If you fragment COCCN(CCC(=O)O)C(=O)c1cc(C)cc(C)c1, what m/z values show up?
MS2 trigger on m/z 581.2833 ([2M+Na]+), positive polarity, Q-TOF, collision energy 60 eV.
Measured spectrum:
# +++ (30-100%)
152.0694 302.1358 [C15H21NNaO4+]
# ++ (5-30%)
110.0582 [C4H9NNaO+] 173.0567 230.1169 [C14H16NO2+]
